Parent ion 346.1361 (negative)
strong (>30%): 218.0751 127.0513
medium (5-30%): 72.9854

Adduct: [M-H]-
Neutral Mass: 347.1416
Formula: C16H21N5O2S
Fragments: 218.0751 C11H12N3S-; 127.0513 C5H7N2O2-
Smiles: CCNC(=O)CNC(=O)Nc1nnc(C(C)(C)c2ccccc2)s1
Name: N-ethyl-2-({[5-(2-phenylpropan-2-yl)-1,3,4-thiadiazol-2-yl]carbamoyl}amino)acetamide
Instrument: Bruker timsTOF Pro 2
Collision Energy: 40 eV
Ccs: 202.6
